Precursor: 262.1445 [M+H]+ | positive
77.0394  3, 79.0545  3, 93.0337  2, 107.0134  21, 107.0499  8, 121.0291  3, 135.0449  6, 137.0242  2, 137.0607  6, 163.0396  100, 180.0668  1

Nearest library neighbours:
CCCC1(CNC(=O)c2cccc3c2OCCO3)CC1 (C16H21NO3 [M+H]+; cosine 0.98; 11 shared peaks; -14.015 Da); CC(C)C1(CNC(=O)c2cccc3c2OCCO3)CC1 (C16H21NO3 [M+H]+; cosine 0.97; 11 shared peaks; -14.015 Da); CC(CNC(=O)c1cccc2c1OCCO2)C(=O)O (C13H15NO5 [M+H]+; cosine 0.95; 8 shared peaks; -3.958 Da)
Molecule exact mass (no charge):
261.1365
Deduce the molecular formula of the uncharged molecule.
C15H19NO3
Key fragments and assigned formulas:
163.0396 C9H7O3+; 137.0607 C8H9O2+; 135.0449 C8H7O2+; 107.0499 C7H7O+; 107.0134 C6H3O2+; 79.0545 C6H7+; 77.0394 C6H5+
Substructures:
amide; benzene ring
Proposed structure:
CCC1(CNC(=O)c2cccc3c2OCCO3)CC1
Exam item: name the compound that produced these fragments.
N-[(1-ethylcyclopropyl)methyl]-2,3-dihydro-1,4-benzodioxine-5-carboxamide
MS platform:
Bruker timsTOF Pro 2
Energy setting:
40 eV
Collision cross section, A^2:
160.2
